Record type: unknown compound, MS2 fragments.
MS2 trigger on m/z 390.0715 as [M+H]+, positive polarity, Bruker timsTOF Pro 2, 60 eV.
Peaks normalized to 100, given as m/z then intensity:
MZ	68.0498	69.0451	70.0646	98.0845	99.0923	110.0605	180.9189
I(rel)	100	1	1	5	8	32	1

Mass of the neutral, [M+H]+ basis: 390.0715 - 1.0073 = 389.0642 Da
Elemental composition C15H20ClN3O3S2 (+2.0 ppm, RDBE 7), picked from 189 formulas within 10 ppm.
Subformula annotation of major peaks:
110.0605 C6H8NO+, loss of C9H13ClN2O2S2
99.0923 C5H11N2+, loss of C10H10ClNO3S2
98.0845 C5H10N2+, loss of C10H11ClNO3S2
68.0498 C4H6N+, loss of C11H15ClN2O3S2
Interpreted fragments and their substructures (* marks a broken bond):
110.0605 *Cc1c(C)noc1C
99.0923 *N1CCCN(*)CC1
98.0845 *N1CCCN(*)CC1
Structure: Cc1noc(C)c1CN1CCCN(S(=O)(=O)c2ccc(Cl)s2)CC1 (C15H20ClN3O3S2).
